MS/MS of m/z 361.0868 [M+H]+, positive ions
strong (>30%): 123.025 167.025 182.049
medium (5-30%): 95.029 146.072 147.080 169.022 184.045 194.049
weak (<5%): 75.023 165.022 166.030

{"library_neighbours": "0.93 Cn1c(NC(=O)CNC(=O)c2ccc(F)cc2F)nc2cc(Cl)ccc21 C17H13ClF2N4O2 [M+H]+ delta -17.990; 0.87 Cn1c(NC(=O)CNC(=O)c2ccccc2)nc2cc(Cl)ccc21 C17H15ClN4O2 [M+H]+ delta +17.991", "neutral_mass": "360.0789", "candidate_formulas": "C17H14ClFN4O2 (+1.6 ppm), C14H17F5O3S (-6.5 ppm), C11H21O11P (-7.3 ppm), C7H17F5N6OS2 (-8.4 ppm), C10H18F5O6P (+9.5 ppm); 134 CHNOPSFCl formulas within 10 ppm", "formula": "C17H14ClFN4O2", "precursor_ion": "C17H15ClFN4O2+", "groups": "amide; benzene ring; imidazole; aryl fluoride; aryl chloride", "smiles": "Cn1c(NC(=O)CNC(=O)c2ccccc2F)nc2cc(Cl)ccc21", "instrument": "Bruker timsTOF Pro 2", "collision_energy": "60 eV", "ccs": "182.8"}
